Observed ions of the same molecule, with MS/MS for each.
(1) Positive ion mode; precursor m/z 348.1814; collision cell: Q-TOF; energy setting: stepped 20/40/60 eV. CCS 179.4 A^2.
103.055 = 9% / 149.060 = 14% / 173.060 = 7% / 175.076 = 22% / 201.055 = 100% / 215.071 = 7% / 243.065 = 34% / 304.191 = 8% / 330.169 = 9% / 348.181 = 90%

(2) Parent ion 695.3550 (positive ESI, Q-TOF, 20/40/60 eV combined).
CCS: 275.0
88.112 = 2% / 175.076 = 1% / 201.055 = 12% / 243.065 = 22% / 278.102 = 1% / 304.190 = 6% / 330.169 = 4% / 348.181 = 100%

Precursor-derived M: 347.1741 from 348.1814 as [M+H]+, 347.1739 from 695.3550 as [2M+H]+.
{"formula": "C19H25NO5", "fragments": "from the [2M+H]+ precursor, 348.181 C19H26NO5+, 330.169 C19H24NO4+, 304.190 C18H26NO3+, 243.065 C14H11O4+, 201.055 C12H9O3+", "smiles": "O1CCOc2cccc(C3C(C(=O)O)CCC(=O)N3CC(C)(C)C)c21"}
